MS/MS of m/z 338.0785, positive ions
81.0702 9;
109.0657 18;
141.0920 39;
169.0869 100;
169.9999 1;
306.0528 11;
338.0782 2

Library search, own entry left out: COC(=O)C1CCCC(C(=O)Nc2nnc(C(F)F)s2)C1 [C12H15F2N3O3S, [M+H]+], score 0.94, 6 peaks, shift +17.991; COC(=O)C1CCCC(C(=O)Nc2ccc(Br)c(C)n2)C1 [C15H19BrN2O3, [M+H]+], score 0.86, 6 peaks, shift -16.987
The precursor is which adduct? [M+H]+
Write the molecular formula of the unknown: C12H14F3N3O3S
Which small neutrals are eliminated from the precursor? CH4O (methanol) to 306.0528
Structure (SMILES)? COC(=O)C1CCCC(C(=O)Nc2nnc(C(F)(F)F)s2)C1
Instrument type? Bruker timsTOF Pro 2
Collision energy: 20 eV
Collision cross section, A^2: 167.6
